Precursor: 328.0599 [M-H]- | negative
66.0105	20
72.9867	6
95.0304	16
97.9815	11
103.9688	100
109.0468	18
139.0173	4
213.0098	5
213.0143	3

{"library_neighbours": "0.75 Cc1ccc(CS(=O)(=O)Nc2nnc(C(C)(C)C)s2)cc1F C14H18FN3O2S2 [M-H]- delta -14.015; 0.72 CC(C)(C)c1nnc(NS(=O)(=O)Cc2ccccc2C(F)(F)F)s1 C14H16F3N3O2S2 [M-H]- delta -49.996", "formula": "C13H16FN3O2S2", "fragments": "109.0468 C7H6F-; 97.9815 C2N3S-; 95.0304 C6H4F-", "smiles": "CC(C)(C)c1nnc(NS(=O)(=O)Cc2cccc(F)c2)s1", "name": "N-(5-tert-butyl-1,3,4-thiadiazol-2-yl)-1-(3-fluorophenyl)methanesulfonamide", "instrument": "Bruker timsTOF Pro 2", "collision_energy": "60 eV", "ccs": "172.7"}
